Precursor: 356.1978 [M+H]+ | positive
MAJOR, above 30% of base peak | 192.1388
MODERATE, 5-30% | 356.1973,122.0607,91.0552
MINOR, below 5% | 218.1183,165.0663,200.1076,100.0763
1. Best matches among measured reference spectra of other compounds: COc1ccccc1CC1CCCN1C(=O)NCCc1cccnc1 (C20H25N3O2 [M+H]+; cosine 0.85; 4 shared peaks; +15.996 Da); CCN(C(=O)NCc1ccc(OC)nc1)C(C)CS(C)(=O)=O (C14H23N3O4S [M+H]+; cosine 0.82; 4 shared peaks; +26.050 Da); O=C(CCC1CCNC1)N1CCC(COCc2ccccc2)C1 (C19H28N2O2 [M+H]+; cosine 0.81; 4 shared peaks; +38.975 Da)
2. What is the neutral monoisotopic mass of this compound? 355.1896
3. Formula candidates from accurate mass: C17H26FN3O4 (-0.6 ppm), C20H25N3O3 (+2.6 ppm), C18H22FN7 (-4.4 ppm), C17H27ClFN5 (-9.5 ppm); 42 CHNOPSFCl formulas within 10 ppm
4. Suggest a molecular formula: C20H25N3O3
5. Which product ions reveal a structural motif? 91.0552 = benzyl/tropylium
6. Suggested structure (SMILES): c1cc(OC)ncc1CNC(=O)N(Cc1ccccc1)CC1CCCO1
7. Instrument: Bruker timsTOF Pro 2
8. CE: 20 eV
9. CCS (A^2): 187.1
